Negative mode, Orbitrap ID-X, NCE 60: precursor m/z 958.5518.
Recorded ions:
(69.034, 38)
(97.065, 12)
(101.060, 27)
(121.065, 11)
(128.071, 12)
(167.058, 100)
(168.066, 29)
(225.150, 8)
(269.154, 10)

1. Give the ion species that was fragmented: [M+HCOO]-
2. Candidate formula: C51H79NO13
3. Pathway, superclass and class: Polyketides / Macrolides / Ascomycins and Rapamycins
4. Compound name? Rapamycin
5. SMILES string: COC1CC2CCC(C)C(O)(O2)C(=O)C(=O)N2CCCCC2C(=O)OC(C(C)CC2CCC(O)C(OC)C2)CC(=O)C(C)C=C(C)C(O)C(OC)C(=O)C(C)CC(C)C=CC=CC=C1C
6. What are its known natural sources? Streptomyces hygroscopicus, Streptomyces rapamycinicus, among others
